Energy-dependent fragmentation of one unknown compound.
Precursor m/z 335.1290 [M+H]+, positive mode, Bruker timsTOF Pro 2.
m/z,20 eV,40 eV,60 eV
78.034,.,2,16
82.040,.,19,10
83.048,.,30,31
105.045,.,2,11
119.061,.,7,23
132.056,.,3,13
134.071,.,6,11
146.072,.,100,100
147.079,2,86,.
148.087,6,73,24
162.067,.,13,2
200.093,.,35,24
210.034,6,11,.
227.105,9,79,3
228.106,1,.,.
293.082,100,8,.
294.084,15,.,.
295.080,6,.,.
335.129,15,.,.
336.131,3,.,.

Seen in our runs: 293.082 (C11H13N6O2S+) tops the low-energy scan, 146.072 (C8H8N3+) tops the high-energy scan.
1. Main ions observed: 293.082 C11H13N6O2S+; 210.034 C8H8N3O2S+; 148.087 C8H10N3+; 146.072 C8H8N3+; 134.071 C7H8N3+; 132.056 C7H6N3+; 105.045 C6H5N2+; 82.040 C3H4N3+
2. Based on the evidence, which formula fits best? C14H18N6O2S
3. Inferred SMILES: Cc1nn(C)c2ncc(S(=O)(=O)Nc3ccnn3C(C)C)cc12
